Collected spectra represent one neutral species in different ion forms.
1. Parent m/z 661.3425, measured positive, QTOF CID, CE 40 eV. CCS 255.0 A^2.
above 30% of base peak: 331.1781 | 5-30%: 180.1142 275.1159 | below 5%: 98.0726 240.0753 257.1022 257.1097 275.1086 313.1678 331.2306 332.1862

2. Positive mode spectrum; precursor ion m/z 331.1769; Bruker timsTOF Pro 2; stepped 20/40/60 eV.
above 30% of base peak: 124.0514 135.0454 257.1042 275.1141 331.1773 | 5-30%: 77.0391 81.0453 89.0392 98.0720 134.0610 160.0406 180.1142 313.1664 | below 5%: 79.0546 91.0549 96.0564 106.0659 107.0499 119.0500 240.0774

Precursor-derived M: 330.1676 from 661.3425 as [2M+H]+; 330.1696 from 331.1769 as [M+H]+.
Formula: C17H22N4O3
Fragments: from the [M+H]+ precursor, 275.1141 C13H15N4O3+; 257.1042 C13H13N4O2+; 180.1142 C9H14N3O+; 135.0454 C8H7O2+; 124.0514 C5H6N3O+
Smiles: CCC(C)n1ncc(NC(=O)NCc2cccc(C(=O)O)c2)c1C
